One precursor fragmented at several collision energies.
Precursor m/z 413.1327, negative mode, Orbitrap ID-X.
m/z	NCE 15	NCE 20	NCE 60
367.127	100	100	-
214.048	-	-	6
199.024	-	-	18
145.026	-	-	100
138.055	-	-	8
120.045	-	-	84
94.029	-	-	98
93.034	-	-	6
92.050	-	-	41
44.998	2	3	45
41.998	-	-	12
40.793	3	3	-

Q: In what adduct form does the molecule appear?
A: [M+HCOO]-
Q: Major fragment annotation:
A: 367.127 C18H18F3N2O3-; 120.045 C7H6NO-; 94.029 C5H4NO-; 92.050 C6H6N-; 41.998 CNO-
Q: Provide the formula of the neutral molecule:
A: C18H19F3N2O3
Q: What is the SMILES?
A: COCCn1cc(C(=O)NC(C)c2cccc(C(F)(F)F)c2)ccc1=O
